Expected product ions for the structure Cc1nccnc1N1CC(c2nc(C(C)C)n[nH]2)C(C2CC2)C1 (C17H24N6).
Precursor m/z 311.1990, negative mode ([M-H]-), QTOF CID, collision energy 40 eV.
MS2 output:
[108.058]=0.05[C5H6N3-]  [118.041]=0.05[C6H4N3-]  [123.080]=0.35[C6H9N3-]  [136.086]=0.03[C7H10N3-]  [149.095]=0.08[C8H11N3-]  [174.103]=0.51[C10H12N3-]  [175.111]=0.12[C10H13N3-]  [188.120]=0.15[C11H14N3-]  [190.135]=1.00[C11H16N3-]  [217.148]=0.03  [295.167]=0.12[C16H19N6-]  [311.199]=0.26[C17H23N6-]
CCS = 194.2
